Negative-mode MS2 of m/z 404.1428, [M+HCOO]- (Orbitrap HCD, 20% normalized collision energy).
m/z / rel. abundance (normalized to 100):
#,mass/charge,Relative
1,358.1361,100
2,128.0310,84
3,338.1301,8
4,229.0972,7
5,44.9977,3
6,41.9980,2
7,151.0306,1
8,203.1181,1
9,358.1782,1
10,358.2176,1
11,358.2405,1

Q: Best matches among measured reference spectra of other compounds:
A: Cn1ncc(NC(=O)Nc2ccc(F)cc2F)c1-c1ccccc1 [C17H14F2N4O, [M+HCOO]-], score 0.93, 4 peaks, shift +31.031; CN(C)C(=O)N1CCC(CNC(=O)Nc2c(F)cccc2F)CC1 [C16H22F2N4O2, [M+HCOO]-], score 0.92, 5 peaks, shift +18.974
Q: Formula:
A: C19H19F2N3O2
Q: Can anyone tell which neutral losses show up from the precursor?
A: CH2O2 (formic acid from the adduct) to 358.1361
Q: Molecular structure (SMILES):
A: Cc1ccc(N2CC(CNC(=O)Nc3c(F)cccc3F)CC2=O)cc1
